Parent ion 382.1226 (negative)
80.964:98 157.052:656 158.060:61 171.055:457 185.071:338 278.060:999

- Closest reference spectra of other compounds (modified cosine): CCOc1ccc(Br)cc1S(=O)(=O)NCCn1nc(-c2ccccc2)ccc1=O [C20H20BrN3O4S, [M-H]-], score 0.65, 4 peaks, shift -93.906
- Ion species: [M-H]-
- What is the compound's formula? C20H21N3O3S
- Which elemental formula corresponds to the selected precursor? C20H20N3O3S-
- What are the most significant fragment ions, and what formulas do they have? 278.060 C12H12N3O3S-
- SMILES: O=c1ccc(-c2ccccc2)nn1CCNS(=O)(=O)CCc1ccccc1
- Instrument: Orbitrap ID-X
- Energy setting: stepped or merged NCE 15/20/60
